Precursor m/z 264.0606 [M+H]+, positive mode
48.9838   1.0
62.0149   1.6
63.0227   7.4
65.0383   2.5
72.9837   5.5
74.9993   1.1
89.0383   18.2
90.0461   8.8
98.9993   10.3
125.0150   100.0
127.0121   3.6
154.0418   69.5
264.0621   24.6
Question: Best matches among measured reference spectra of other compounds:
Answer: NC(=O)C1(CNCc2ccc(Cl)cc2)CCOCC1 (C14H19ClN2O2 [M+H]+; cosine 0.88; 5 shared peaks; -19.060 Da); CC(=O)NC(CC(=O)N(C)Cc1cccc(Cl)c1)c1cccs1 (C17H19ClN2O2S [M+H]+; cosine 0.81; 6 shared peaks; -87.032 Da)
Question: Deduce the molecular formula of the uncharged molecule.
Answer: C14H14ClNS
Question: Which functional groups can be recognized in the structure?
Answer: tertiary amine, benzene ring, thiophene, aryl chloride
Question: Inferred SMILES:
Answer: c12ccsc1CCN(Cc1ccccc1Cl)C2
Question: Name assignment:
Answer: ticlopidine
Question: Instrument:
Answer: Orbitrap ID-X, MSn scans merged into one pseudo-MS2
Question: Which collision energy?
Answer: NCE 20/30/40/60 merged
